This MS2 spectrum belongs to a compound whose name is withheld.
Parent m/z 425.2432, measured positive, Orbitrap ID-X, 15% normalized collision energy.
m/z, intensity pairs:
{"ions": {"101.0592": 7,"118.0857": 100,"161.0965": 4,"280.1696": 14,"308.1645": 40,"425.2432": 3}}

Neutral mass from [M+H]+: 425.2432 - 1.0073 = 424.2359 Da.
42 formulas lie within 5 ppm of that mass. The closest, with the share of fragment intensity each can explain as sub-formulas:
C25H32N2O4 -0.7 ppm, 100%
C17H34ClFN6O3 -1.3 ppm, 100%
C18H29FN8O3 +3.0 ppm, 100%
Tied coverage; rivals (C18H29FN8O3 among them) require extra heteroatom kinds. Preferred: C25H32N2O4, -0.7 ppm, RDBE 11.
Here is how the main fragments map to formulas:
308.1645 C20H22NO2+, loss of C5H11NO2
280.1696 C19H22NO+, loss of C6H11NO3
161.0965 C11H13O+, loss of C14H20N2O3
118.0857 C5H12NO2+, loss of C20H21NO2
101.0592 C5H9O2+, loss of C20H24N2O2
What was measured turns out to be COC(=O)CCCNC(=O)C(Cc1ccccc1)NC(=O)c1ccc(C(C)(C)C)cc1, i.e. C25H32N2O4.
